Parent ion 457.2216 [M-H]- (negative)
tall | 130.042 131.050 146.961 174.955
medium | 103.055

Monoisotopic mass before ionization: 458.2305. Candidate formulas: C19H31FN6O6 (-0.1 ppm), C21H36FN4O2PS (+1.8 ppm), C26H34O7 (-3.4 ppm); 75 CHNOPSFCl formulas within 5 ppm. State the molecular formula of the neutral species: C26H34O7. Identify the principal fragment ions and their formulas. 131.050 C9H7O-; 130.042 C9H6O-; 103.055 C8H7-. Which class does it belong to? Lipids and lipid-like molecules > Fatty Acyls > Fatty acids and conjugates. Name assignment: fumagillin. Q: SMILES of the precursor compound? C1(CC=C(C)C)OC1(C)C1C(OC)C(OC(=O)C=CC=CC=CC=CC(=O)O)CCC12CO2. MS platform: Orbitrap ID-X. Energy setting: stepped or merged NCE 20/30/60.
